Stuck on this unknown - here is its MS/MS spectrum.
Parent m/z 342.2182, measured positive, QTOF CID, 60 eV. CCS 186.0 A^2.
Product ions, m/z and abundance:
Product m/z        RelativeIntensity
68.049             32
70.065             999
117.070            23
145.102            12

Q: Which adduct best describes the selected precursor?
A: [M+H]+
Q: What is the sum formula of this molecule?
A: C20H27N3O2
Q: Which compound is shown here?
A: N2-cyclopropyl-N1-[2-(2,3-dihydro-1H-inden-2-yl)ethyl]pyrrolidine-1,2-dicarboxamide
Q: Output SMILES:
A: O=C(NC1CC1)C1CCCN1C(=O)NCCC1Cc2ccccc2C1
